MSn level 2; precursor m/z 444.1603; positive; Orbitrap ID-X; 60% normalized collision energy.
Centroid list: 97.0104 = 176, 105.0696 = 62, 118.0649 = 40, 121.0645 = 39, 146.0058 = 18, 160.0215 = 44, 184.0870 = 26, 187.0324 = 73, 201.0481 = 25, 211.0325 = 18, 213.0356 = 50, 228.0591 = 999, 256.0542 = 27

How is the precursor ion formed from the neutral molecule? [M+H]+
What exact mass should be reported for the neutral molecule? 443.1528
Annotated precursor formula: C23H22N7OS+
Note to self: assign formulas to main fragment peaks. 228.0591 C12H10N3S+, 118.0649 C8H8N+, 105.0696 C8H9+
Calculated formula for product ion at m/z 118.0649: C8H8N+
Which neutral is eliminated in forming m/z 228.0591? C11H12N4O
Which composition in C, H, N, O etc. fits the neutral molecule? C23H21N7OS
What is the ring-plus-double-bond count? 17
Functional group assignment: amide, benzene ring, pyridine, thiophene, pyrazole
What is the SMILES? s1cccc1-c1cc(C(=O)NCc2ccccc2Cn2cncn2)c2c(C)nn(C)c2n1
